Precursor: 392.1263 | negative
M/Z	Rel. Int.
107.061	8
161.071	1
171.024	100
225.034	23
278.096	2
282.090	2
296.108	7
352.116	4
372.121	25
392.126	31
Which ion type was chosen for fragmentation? [M-H]-. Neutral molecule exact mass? 393.1334. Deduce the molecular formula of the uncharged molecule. C16H22F3N3O3S. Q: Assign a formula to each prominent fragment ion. 372.121 C16H20F2N3O3S-; 225.034 C9H9N2O3S-; 171.024 C6H7N2O2S-. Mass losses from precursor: FH (hydrogen fluoride) to 372.121. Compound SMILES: CC1(C)C(C(F)(F)F)CCN1CCC(=O)Nc1cccc(S(N)(=O)=O)c1. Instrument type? Bruker timsTOF Pro 2. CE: 40 eV. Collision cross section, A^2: 195.0.
